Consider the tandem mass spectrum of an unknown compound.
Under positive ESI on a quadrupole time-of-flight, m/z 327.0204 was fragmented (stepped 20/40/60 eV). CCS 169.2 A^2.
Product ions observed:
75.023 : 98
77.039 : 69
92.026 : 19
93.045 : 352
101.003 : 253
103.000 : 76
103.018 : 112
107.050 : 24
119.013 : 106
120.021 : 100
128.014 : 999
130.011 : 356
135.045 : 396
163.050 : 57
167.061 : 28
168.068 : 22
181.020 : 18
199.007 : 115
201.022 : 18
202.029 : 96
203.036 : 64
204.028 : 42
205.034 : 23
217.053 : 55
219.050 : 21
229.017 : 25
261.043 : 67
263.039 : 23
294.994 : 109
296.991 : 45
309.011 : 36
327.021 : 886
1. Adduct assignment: [M+H]+
2. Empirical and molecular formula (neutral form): C13H11ClN2O4S
3. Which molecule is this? methyl 3-[(3-chloropyridin-2-yl)sulfamoyl]benzoate
4. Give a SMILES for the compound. COC(=O)c1cccc(S(=O)(=O)Nc2ncccc2Cl)c1
